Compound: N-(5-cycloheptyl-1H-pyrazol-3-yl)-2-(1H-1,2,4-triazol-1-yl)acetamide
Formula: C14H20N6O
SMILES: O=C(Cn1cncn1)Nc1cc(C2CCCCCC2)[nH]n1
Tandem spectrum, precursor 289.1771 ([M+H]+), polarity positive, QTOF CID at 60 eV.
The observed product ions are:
mz,intensity,formula
69.0453,21,C3H5N2+
80.0497,16,
82.0401,20,C3H4N3+
84.0557,50,C3H6N3+
91.0546,17,
96.0559,73,C4H6N3+
109.0639,32,
122.0720,58,C6H8N3+
124.0513,17,C5H6N3O+
134.0718,100,C7H8N3+
190.1338,89,C11H16N3+
192.1497,20,C11H18N3+
CCS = 176.1
